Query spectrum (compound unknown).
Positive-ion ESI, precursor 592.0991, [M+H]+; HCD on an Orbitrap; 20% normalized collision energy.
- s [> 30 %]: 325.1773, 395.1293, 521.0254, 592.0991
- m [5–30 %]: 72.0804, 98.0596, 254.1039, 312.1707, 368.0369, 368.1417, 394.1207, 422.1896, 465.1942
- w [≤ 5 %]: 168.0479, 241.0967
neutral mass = 591.0913
formula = C23H26IN7O2S
rdbe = 14
class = N-phenylureas
smiles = c1cc(NC(=O)N2CCCC2)cc(Nc2ncc(I)c(NCCCNC(=O)c3cccs3)n2)c1
